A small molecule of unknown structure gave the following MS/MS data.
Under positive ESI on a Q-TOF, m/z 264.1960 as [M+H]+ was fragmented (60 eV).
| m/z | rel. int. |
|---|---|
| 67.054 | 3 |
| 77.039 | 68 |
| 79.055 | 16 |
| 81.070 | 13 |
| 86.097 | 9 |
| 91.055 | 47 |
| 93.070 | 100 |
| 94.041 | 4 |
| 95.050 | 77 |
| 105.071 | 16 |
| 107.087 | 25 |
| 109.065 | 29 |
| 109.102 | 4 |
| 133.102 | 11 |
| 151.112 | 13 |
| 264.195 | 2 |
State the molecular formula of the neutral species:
C16H25NO2
Substructures:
amide; alcohol; piperidine
Proposed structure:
O=C(N1CCCCC1)C12CC3CC(CC(O)(C3)C1)C2
Compound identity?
3-(piperidine-1-carbonyl)adamantan-1-ol
